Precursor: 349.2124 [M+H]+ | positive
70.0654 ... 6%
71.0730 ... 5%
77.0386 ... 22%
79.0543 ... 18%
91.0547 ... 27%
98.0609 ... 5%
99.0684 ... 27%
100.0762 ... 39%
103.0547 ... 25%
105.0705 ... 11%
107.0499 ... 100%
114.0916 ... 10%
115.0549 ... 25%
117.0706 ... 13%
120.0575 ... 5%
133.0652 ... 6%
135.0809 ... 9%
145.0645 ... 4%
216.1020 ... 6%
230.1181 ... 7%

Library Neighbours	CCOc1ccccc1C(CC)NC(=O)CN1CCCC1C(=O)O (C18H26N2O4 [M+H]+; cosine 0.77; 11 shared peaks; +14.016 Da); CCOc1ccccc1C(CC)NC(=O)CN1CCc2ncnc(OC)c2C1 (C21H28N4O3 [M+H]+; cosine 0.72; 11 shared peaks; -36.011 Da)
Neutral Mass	348.2049
Candidate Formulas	C19H28N2O4 (+0.6 ppm), C22H27F3 (-3.9 ppm), C18H31F2O2P (+6.2 ppm), C15H24N8O2 (+8.3 ppm), C22H30ClF (+9.0 ppm); 30 CHNOPSFCl formulas within 10 ppm
Formula	C19H28N2O4
Precursor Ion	C19H29N2O4+
Diagnostic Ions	100.0762 = methylene-morpholinium, 91.0547 = benzyl/tropylium, 77.0386 = phenyl
Smiles	CC=Cc1ccc(OCC(=O)N(C)CCN2CCOCC2)c(OC)c1
Instrument	Bruker timsTOF Pro 2
Collision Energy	60 eV
Ccs	179.0
